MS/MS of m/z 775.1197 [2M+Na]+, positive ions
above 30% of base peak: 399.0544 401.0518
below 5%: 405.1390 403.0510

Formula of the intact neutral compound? C18H17ClN2O3S
Which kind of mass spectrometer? Bruker timsTOF Pro 2
Which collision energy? 20 eV
CCS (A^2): 265.1
